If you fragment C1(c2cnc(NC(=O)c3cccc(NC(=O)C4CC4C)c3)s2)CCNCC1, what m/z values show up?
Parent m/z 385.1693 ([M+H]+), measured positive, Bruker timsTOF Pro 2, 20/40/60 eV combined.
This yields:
    83.050  119
    92.050  27
    108.081  22
    120.045  25
    131.074  28
    174.092  73
    202.087  729
    303.128  36
    367.160  43
    385.171  1000
